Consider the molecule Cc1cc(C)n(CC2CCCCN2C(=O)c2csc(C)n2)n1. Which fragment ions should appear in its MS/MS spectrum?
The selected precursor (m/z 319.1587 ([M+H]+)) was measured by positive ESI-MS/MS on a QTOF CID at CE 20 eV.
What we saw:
209.0549:6 223.0908:100 225.0870:6 319.1593:11
CCS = 175.2
